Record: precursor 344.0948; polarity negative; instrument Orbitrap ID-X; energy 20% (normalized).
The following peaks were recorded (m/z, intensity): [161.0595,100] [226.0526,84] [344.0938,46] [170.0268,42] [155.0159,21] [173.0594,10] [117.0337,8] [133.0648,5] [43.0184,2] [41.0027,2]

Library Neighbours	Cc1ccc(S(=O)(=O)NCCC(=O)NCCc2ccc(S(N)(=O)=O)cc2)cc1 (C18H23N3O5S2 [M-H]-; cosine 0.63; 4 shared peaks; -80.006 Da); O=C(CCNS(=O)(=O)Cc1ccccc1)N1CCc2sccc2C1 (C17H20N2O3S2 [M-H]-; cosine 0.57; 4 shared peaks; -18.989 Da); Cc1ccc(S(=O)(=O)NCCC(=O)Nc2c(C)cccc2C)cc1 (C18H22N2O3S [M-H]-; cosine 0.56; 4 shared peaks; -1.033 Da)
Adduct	[M-H]-
Formula	C18H19NO4S
Fragments	170.0268 C7H8NO2S-; 161.0595 C10H9O2-; 155.0159 C7H7O2S-
Smiles	c1(S(=O)(=O)NCCC(O)c2cc3ccccc3o2)cccc(C)c1
